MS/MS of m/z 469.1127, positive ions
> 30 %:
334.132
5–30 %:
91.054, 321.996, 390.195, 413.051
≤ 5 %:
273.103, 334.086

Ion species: [M+H]+
Identify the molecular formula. C21H26BrFN2O4
State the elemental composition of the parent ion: C21H27BrFN2O4+
MS2 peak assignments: 413.051 C17H19BrFN2O4+; 390.195 C21H27FN2O4+; 334.132 C17H19FN2O4+; 321.996 C10H12BrFN2O4+; 91.054 C7H7+
Detected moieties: alcohol, aniline nitrogen, carbamate, benzene ring, aryl fluoride, aryl bromide
SMILES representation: CC(C)(C)OC(=O)Nc1cc(Br)c(NCC(O)COCc2ccccc2)cc1F
Instrument: Orbitrap ID-X
Energy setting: NCE 20
